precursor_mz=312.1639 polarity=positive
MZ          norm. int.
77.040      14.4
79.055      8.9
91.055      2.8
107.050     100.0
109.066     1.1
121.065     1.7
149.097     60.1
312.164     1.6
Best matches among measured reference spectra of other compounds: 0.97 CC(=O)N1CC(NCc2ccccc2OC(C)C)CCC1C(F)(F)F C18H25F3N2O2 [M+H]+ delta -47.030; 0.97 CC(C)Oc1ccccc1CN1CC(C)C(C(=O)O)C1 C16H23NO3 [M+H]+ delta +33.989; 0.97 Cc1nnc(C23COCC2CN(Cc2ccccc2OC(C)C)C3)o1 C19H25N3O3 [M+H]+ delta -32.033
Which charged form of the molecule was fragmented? [M+H]+
Give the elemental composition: C16H25NO3S
What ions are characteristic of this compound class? 91.055 = benzyl/tropylium, 77.040 = phenyl
Candidate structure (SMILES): CCN(Cc1ccccc1OC(C)C)C1CCS(=O)(=O)C1
Title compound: 3-[ethyl({[2-(propan-2-yloxy)phenyl]methyl})amino]-1lambda6-thiolane-1,1-dione
MS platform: Bruker timsTOF Pro 2
Which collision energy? 20/40/60 eV combined
